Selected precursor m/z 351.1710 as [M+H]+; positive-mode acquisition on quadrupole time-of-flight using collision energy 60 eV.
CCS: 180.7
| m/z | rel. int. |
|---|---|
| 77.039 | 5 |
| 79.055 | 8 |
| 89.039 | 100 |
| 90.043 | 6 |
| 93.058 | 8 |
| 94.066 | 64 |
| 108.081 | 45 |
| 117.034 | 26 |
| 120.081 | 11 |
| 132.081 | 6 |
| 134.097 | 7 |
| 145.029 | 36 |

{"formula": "C21H22N2O3", "name": "3-[2-(1-methyl-1H-pyrrol-2-yl)azepane-1-carbonyl]-1H-isochromen-1-one", "smiles": "Cn1cccc1C1CCCCCN1C(=O)c1cc2ccccc2c(=O)o1"}
